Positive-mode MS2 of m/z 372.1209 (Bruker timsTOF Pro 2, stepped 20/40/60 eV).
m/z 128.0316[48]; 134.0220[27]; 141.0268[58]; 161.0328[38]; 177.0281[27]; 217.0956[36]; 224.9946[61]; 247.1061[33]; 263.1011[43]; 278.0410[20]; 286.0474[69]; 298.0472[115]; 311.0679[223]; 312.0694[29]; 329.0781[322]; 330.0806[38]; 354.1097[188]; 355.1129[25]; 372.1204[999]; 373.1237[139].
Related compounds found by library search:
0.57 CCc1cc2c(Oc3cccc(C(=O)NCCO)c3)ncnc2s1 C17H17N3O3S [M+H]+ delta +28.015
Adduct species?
[M+H]+
Formula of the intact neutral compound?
C13H20F3N3O4S
MS2 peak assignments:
354.1097 C13H19F3N3O3S+; 311.0679 C11H14F3N2O3S+; 298.0472 C9H11F3N3O3S+; 286.0474 C8H11F3N3O3S+; 247.1061 C11H14F3N2O+; 224.9946 C6H4F3N2O2S+; 217.0956 C10H12F3N2+; 161.0328 C6H4F3N2+
Suggested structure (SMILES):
CC(C)(CO)CNc1ncc(S(=O)(=O)NCCO)cc1C(F)(F)F
